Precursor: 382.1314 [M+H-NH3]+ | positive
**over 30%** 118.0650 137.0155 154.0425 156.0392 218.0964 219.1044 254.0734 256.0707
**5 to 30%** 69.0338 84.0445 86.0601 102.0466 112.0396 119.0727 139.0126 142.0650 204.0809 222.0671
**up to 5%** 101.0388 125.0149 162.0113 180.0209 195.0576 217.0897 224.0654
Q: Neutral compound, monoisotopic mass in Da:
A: 398.1510
Q: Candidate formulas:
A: C21H23ClN4O2 (-0.7 ppm), C18H29ClF2O3S (+3.2 ppm), C9H26ClF2N8O3P (-3.9 ppm), C14H19F5N6O2 (+4.3 ppm); 142 CHNOPSFCl formulas within 10 ppm
Q: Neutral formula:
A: C21H23ClN4O2
Q: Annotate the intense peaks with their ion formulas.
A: 254.0734 C16H13ClN+; 154.0425 C8H9ClN+; 137.0155 C8H6Cl+
Q: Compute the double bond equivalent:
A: 12
Q: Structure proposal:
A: NC(=O)NCCCC(=O)NCC(c1ccccc1Cl)c1c[nH]c2ccccc12
Q: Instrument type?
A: Bruker timsTOF Pro 2
Q: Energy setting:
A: 40 eV
Q: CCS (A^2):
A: 191.3
